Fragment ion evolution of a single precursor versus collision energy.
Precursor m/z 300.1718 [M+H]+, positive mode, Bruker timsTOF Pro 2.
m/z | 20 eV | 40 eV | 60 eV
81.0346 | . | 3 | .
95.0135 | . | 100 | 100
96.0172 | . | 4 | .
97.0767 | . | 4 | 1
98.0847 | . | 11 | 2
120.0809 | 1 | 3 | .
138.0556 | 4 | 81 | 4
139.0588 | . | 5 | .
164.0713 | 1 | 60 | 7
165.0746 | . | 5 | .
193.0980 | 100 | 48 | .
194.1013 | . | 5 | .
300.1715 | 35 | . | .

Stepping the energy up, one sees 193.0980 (C10H13N2O2+) lose its lead to 95.0135 (C5H3O2+).
fragments: 193.0980 C10H13N2O2+; 164.0713 C9H10NO2+; 138.0556 C7H8NO2+; 98.0847 C5H10N2+; 95.0135 C5H3O2+
formula: C17H21N3O2
smiles: Cc1cccc(CCN2CCN(C(=O)c3ccco3)CC2)n1
name: 1-(furan-2-carbonyl)-4-[2-(6-methylpyridin-2-yl)ethyl]piperazine
